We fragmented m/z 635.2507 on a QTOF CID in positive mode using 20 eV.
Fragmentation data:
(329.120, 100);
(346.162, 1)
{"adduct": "[2M+Na]+", "formula": "C12H17F3N4O2"}
